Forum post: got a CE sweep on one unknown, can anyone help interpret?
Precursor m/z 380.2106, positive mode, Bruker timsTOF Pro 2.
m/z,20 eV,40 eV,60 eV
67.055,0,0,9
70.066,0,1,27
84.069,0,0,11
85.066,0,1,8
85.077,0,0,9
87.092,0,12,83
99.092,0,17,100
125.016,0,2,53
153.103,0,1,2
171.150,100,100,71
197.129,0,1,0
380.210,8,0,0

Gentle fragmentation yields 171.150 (C9H19N2O+) as the main ion, while stronger fragmentation makes 99.092 (C5H11N2+) the main ion.
Q: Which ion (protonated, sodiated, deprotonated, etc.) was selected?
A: [M+H]+
Q: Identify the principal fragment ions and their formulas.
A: 171.150 C9H19N2O+, 125.016 C7H6Cl+, 99.092 C5H11N2+, 87.092 C4H11N2+, 84.069 C4H8N2+, 70.066 C4H8N+
Q: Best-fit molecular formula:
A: C20H30ClN3O2
Q: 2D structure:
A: CC(C)(CNC(=O)N1CCN(C2CCOCC2)CC1)c1ccc(Cl)cc1
Q: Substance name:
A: N-[2-(4-chlorophenyl)-2-methylpropyl]-4-(oxan-4-yl)piperazine-1-carboxamide
